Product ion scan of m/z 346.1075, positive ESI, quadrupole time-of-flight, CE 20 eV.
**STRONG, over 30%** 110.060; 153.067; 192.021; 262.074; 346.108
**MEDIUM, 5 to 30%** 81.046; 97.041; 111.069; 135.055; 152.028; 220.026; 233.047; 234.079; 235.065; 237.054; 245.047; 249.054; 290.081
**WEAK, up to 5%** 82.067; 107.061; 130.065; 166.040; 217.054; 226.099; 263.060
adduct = [M+H]+
formula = C16H16ClN5O2
smiles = CCc1ncc(CNC(=O)c2nnn(-c3ccccc3Cl)c2C)o1
